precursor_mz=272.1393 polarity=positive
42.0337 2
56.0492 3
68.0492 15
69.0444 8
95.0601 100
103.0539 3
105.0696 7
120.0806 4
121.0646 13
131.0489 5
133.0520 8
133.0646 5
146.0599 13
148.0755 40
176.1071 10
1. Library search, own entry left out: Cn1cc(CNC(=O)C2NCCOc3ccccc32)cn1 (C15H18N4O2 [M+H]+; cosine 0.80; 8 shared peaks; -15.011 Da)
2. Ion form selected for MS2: [M+H]+
3. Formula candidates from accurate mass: C15H17N3O2 (-0.2 ppm), C7H21N5O4S (+2.2 ppm), C8H17N9S (-2.7 ppm), C10H20F3N3S (-3.6 ppm); 10 CHNOPSFCl formulas within 5 ppm
4. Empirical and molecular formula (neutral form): C15H17N3O2
5. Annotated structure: CC(C(=O)N1CCc2ccc(O)cc2C1)n1cccn1
6. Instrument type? Orbitrap ID-X
7. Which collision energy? 60% (normalized)
